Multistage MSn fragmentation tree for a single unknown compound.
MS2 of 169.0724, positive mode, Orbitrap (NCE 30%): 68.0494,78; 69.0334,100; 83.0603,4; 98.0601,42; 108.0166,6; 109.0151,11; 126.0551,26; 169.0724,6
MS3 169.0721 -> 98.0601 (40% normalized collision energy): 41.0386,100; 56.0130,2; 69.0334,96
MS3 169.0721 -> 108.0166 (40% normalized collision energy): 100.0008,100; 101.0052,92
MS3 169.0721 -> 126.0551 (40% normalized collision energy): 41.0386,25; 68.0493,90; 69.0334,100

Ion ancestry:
C6H9N4O2+ -(HN3)-> C6H8NO2+
Determine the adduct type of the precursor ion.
[M+H]+
Best-fit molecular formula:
C6H8N4O2
Give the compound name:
2-(5-cyclopropyl-1H-1,2,3,4-tetrazol-1-yl)acetic acid
Q: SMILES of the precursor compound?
O=C(O)Cn1nnnc1C1CC1
